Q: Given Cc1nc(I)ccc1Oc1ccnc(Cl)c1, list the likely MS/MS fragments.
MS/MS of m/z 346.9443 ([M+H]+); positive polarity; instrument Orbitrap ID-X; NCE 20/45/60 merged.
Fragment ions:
91.0413; 10
101.0023; 27
128.9973; 33
130.0051; 13
180.0210; 3
185.0708; 5
205.0163; 3
219.0319; 30
220.0397; 8
346.9437; 100
